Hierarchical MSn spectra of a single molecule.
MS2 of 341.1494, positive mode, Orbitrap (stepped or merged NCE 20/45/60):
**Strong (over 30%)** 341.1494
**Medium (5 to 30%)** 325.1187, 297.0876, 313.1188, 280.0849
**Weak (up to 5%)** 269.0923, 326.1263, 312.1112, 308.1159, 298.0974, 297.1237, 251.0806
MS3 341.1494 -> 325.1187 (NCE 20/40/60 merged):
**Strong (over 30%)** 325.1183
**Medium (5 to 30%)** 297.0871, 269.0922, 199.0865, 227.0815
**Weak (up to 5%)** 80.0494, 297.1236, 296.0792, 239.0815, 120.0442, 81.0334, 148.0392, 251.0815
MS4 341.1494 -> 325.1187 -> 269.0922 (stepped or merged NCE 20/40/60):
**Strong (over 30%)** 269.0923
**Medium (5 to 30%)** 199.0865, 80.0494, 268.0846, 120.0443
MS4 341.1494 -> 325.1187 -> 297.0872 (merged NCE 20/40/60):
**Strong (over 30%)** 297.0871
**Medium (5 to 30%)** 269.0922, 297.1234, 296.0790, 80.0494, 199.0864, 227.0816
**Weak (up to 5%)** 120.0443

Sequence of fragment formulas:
C19H21N2O4+ -(CH4)-> C18H17N2O4+ -(C3H4O)-> C15H13N2O3+
C19H21N2O4+ -(CH4)-> C18H17N2O4+ -(C2H4)-> C16H13N2O4+
- Which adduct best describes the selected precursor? [M+H]+
- Which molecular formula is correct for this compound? C19H20N2O4
- Propose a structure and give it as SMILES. CCOc1ccc(-c2[nH]ncc2-c2ccc(OC)c(OC)c2)c(O)c1
